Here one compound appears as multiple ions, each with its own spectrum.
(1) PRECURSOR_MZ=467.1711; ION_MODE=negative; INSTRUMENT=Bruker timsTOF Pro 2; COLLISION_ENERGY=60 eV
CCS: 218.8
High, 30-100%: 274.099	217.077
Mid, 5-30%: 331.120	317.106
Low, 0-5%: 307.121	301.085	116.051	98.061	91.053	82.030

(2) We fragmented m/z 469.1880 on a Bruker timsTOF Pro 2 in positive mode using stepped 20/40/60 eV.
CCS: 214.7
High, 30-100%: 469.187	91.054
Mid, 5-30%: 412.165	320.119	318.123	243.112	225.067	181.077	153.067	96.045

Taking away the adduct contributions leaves 468.1784 from 467.1711 as [M-H]-; 468.1807 from 469.1880 as [M+H]+.
Elemental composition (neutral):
C27H24N4O4
Determine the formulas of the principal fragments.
from the [M+H]+ precursor, 318.123 C19H16N3O2+, 225.067 C13H9N2O2+, 181.077 C12H9N2+, 91.054 C7H7+
Structure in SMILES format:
Cn1cc(C=C2CN(Cc3ccccc3)Cc3c2nc2ccccc2c3C(=O)O)c(=O)n(C)c1=O
